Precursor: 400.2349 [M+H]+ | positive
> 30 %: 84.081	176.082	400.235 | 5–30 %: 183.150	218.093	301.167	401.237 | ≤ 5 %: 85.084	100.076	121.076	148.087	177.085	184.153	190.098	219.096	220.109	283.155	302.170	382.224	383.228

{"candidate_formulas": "C21H29N5O3 (+1.5 ppm), C17H37NO7S (-3.6 ppm), C11H27F6N9 (-4.4 ppm), C13H34ClN9OS (-4.8 ppm), C21H29F4N3 (-5.4 ppm); 53 CHNOPSFCl formulas within 10 ppm", "formula": "C21H29N5O3", "groups": "amide; lactam; piperidine; pyrazole; pyrimidine", "smiles": "Cc1nc2cc(O)nn2c(C)c1CCC(=O)N1CCCC(N2CCCCC2=O)C1", "instrument": "Bruker timsTOF Pro 2", "collision_energy": "20/40/60 eV combined", "ccs": "187.2"}
